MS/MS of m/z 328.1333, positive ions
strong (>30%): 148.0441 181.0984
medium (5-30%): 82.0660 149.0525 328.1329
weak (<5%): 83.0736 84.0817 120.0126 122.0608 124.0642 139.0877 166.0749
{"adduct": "[M+H]+", "neutral_mass": "327.1253", "candidate_formulas": "C14H21N3O4S (+2.3 ppm), C18H13N7 (+8.5 ppm), C12H20F3N3O2S (+9.8 ppm); 49 CHNOPSFCl formulas within 10 ppm", "formula": "C14H21N3O4S", "smiles": "C1C(CC(=O)N(C)c2ccc(OC)nc2)N(C)CCS1(=O)=O", "instrument": "Bruker timsTOF Pro 2", "collision_energy": "stepped 20/40/60 eV", "ccs": "179.8"}
